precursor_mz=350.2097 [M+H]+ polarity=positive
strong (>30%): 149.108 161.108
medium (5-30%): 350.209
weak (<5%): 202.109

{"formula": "C19H23N7", "smiles": "Cc1cc(C)n(-c2cncc(NCc3ccc(N4CCCC4)nc3)n2)n1", "instrument": "Bruker timsTOF Pro 2", "collision_energy": "20 eV", "ccs": "184.3"}
